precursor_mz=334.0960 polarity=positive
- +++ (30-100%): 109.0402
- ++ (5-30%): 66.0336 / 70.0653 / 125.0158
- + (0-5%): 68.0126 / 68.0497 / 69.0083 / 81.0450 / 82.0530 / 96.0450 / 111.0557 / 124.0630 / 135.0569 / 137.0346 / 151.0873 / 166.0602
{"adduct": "[M+H]+", "neutral_mass": "333.0880", "formula": "C16H16ClN3O3", "fragments": "109.0402 C5H5N2O+; 70.0653 C4H8N+; 66.0336 C4H4N+", "groups": "amide, benzene ring, pyrrolidine, pyrimidine, aryl chloride", "smiles": "Cc1cc(C(=O)N2CCC(Oc3cccc(Cl)c3)C2)nc(O)n1", "instrument": "Bruker timsTOF Pro 2", "collision_energy": "60 eV", "ccs": "175.1"}
